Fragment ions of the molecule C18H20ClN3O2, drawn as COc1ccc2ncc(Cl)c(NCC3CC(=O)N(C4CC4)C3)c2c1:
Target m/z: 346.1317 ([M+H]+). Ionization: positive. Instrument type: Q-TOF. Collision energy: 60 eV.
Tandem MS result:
131.0606 10
151.0186 27
165.0211 3
166.0295 100
168.0677 3
177.0211 5
178.0295 17
179.0249 28
180.0441 6
190.0290 7
192.0087 5
193.0302 3
194.0277 44
203.0375 5
206.0268 7
207.0325 23
209.0477 25
211.0865 7
221.0482 12
247.0633 4
